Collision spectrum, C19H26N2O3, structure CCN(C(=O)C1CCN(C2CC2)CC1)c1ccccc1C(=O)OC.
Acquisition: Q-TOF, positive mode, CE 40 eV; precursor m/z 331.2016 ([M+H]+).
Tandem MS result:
M/Z,int %,assignment
80.050,4,C5H6N+
82.066,6,C5H8N+
84.082,3,C5H10N+
94.066,4,C6H8N+
96.081,9,C6H10N+
106.066,3,C7H8N+
119.073,4,C8H9N+
122.097,4,C8H12N+
124.113,41,C8H14N+
134.097,14,C9H12N+
148.076,4,C9H10NO+
152.108,100,C9H14NO+
